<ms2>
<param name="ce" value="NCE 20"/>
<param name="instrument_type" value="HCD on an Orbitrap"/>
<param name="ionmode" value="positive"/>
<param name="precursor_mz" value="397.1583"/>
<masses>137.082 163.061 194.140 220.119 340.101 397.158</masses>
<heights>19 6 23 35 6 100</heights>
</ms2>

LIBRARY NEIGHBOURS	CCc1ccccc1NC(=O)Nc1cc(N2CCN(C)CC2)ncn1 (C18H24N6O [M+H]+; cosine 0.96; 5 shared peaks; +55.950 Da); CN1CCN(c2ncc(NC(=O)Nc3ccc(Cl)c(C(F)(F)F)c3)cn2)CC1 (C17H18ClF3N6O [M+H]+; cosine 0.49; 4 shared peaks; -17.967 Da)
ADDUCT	[M+H]+
FORMULA	C17H19F3N6O2
FRAGMENTS	220.119 C10H14N5O+, 194.140 C9H16N5+, 163.061 C7H7N4O+, 137.082 C6H9N4+
SMILES	CN1CCN(c2cc(NC(=O)Nc3ccc(OC(F)(F)F)cc3)ncn2)CC1
